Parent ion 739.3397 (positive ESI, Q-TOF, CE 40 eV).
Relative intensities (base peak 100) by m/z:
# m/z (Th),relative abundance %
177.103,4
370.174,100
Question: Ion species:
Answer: [2M+H]+
Question: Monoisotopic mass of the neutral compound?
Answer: 369.1664
Question: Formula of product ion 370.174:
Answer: C18H23F3N3O2+
Question: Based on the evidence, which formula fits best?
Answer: C18H22F3N3O2
Question: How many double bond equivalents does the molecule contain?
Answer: 8
Question: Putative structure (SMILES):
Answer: CC1C(=O)Nc2cc(C(=O)NC(C3CCCC3)C(F)(F)F)ccc2N1C
Question: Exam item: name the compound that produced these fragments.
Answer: N-(1-cyclopentyl-2,2,2-trifluoroethyl)-1,2-dimethyl-3-oxo-1,2,3,4-tetrahydroquinoxaline-6-carboxamide
